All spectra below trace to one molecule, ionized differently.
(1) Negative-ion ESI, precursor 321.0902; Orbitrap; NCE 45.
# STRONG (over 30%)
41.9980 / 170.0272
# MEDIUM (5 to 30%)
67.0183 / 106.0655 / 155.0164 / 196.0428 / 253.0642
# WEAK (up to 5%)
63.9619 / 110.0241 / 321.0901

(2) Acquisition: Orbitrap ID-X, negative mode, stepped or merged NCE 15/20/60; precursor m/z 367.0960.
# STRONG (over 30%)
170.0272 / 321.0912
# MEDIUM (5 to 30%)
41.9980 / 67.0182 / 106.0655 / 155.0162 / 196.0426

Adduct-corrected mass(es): 322.0975 from 321.0902 as [M-H]-, 322.0978 from 367.0960 as [M+HCOO]-.
1. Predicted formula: C15H18N2O4S
2. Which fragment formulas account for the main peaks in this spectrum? from the [M+HCOO]- precursor, 321.0912 C15H17N2O4S-, 170.0272 C7H8NO2S-, 155.0162 C7H7O2S-, 106.0655 C7H8N-, 41.9980 CNO-
3. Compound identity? N-(3-{[(4-methylphenyl)sulfonyl]amino}propyl)-2-furamide
4. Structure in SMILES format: Cc1ccc(S(=O)(=O)NCCCNC(=O)c2ccco2)cc1
